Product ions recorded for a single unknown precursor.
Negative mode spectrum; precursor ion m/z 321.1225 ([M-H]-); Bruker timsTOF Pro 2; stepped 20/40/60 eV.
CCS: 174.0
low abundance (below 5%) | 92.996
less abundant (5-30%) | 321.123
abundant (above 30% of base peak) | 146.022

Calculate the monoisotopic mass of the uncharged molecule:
322.1293
Precursor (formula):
C17H16F3N2O-
Top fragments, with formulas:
146.022 C6H3F3N-
Which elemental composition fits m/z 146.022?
C6H3F3N-
What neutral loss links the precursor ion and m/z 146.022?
C11H13NO
Which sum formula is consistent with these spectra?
C17H17F3N2O
From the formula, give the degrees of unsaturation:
9
Functional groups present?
amide; benzene ring; pyridine; trifluoromethyl
Resolved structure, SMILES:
Cc1cccc(C)c1CCNC(=O)c1cccnc1C(F)(F)F
